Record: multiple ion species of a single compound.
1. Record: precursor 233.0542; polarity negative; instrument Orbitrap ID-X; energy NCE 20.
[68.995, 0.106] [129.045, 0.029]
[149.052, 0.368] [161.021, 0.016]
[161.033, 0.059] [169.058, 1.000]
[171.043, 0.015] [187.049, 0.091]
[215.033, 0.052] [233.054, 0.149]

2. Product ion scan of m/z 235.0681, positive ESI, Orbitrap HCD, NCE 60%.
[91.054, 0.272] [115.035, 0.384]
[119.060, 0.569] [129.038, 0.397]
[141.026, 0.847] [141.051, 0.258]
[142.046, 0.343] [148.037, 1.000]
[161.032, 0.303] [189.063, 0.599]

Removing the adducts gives 234.0615 from 233.0542 as [M-H]-, 234.0608 from 235.0681 as [M+H]+.
Q: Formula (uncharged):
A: C9H9F3N2O2
Q: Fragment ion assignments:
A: from the [M+H]+ precursor, 189.063 C8H8F3N2+, 161.032 C6H4F3N2+, 142.046 C7H6F2N+, 141.026 C6H3F2N2+, 119.060 C7H7N2+
Q: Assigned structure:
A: O=C(O)Cn1nc(C(F)(F)F)c2c1CCC2
